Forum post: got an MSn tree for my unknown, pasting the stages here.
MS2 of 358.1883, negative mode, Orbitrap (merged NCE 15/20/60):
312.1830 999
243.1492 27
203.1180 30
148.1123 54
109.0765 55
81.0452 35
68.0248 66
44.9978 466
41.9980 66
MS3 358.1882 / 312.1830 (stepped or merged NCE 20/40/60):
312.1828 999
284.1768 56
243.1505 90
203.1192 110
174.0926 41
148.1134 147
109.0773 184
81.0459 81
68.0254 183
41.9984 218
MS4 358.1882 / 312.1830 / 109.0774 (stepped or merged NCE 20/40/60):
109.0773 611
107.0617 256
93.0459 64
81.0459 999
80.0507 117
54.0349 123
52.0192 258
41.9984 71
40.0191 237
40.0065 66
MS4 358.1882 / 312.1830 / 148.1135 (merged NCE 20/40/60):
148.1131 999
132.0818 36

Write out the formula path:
C18H24N5O3-, minus CH2O2 gives C17H22N5O-, minus C11H13N3O gives C6H9N2-
C18H24N5O3-, minus CH2O2 gives C17H22N5O-, minus C7H8N4O gives C10H14N-
Adduct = [M+HCOO]-
Formula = C17H23N5O
Smiles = CC(C)(C)c1ccc(NC(=O)N2CC(Cn3ccnn3)C2)cc1
